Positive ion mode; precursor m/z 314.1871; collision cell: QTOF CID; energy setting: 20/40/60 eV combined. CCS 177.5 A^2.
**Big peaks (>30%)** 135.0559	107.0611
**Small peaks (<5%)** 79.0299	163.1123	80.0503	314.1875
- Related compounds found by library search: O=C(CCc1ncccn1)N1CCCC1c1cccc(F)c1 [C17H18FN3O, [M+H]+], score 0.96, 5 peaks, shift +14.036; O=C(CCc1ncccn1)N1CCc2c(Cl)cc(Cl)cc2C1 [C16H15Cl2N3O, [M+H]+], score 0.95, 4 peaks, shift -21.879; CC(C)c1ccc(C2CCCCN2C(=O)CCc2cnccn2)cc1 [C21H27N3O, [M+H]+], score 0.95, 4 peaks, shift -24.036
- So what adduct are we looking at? [M+H]+
- Formulas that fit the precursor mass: C18H23N3O2 (+2.5 ppm), C12H25F2N3O4 (-4.8 ppm), C13H23F4N3O (+6.7 ppm), C11H28FN5S2 (+9.0 ppm), C15H24F5N (-9.8 ppm); 25 CHNOPSFCl formulas within 10 ppm
- Which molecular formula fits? C18H23N3O2
- Major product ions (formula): 135.0559 C7H7N2O+, 107.0611 C6H7N2+, 79.0299 C4H3N2+
- Note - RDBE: 9
- Suggested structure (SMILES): Cc1ccc(C2CC(C)CCN2C(=O)CCc2cnccn2)o1
